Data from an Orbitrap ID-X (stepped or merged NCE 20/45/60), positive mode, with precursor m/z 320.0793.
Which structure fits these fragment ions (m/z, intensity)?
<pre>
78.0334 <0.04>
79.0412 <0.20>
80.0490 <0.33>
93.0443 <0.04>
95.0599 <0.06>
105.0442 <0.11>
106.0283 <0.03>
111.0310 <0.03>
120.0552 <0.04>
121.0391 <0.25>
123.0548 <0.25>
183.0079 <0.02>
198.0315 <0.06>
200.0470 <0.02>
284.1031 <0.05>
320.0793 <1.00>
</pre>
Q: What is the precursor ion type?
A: [M+H]+
Q: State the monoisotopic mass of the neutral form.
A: 319.0724
Q: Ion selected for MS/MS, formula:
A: C15H15ClN3O3+
Q: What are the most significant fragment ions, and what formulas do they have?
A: 123.0548 C6H7N2O+, 121.0391 C6H5N2O+, 80.0490 C5H6N+
Q: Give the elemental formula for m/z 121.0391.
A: C6H5N2O+
Q: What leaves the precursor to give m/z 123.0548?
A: C9H8ClNO2
Q: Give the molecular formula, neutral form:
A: C15H14ClN3O3
Q: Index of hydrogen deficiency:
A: 10
Q: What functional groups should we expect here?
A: amide; methoxy; benzene ring; pyridine; aryl chloride
Q: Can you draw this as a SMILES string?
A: COc1cc(Cl)c(C=NNC(=O)c2ccncc2)cc1OC
